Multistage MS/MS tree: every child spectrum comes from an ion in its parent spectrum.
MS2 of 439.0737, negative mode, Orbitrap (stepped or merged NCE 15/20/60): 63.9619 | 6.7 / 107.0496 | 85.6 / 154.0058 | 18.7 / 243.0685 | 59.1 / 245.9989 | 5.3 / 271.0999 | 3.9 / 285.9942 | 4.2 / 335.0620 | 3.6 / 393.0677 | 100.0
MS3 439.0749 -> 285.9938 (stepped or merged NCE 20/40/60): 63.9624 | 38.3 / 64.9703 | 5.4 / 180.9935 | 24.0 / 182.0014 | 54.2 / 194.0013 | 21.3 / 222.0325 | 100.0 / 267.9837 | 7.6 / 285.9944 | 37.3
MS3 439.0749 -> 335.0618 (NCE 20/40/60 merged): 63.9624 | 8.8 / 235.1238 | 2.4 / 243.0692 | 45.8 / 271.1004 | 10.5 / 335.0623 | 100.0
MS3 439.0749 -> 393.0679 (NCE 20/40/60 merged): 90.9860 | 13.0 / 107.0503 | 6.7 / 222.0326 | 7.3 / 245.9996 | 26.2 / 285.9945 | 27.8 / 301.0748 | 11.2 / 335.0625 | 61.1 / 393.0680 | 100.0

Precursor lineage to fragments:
C19H20ClN2O6S- -(C8H11NO2)-> C11H9ClNO4S-
C19H20ClN2O6S- -(C3H4O4)-> C16H16ClN2O2S-
C19H20ClN2O6S- -(CH2O2)-> C18H18ClN2O4S-
Precursor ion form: [M+HCOO]-. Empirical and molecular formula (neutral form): C18H19ClN2O4S. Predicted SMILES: Cc1cccc(OCC(=O)Nc2ccc(Cl)c(N3CCCS3(=O)=O)c2)c1.
